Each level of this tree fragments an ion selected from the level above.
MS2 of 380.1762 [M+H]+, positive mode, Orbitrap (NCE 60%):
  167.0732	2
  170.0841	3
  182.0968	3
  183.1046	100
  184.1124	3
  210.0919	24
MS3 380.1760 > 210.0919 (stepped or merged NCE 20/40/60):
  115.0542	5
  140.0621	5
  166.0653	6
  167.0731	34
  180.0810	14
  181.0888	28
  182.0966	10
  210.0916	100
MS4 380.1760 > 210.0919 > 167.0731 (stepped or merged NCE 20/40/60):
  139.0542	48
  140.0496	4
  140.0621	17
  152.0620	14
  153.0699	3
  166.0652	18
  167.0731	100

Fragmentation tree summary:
C25H22N3O+ -(C11H10N2)-> C14H12NO+ -(C2H3O)-> C12H9N+
Q: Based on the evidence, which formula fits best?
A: C25H21N3O
Q: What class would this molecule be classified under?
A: Pyridines and derivatives / Phenylpyridines
Q: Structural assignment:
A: Cc1cc(-c2ccc(CC(=O)Nc3ccc(-c4cccnc4)cc3)cc2)ccn1
Q: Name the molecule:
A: Wnt-C59
